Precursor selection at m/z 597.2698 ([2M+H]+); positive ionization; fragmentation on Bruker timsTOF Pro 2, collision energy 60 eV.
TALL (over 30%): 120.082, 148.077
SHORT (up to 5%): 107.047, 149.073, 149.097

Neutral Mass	298.1317
Formula	C17H18N2O3
Rdbe	10
Smiles	CC(=O)Nc1ccc(OC(=O)N(C)c2ccc(C)cc2)cc1
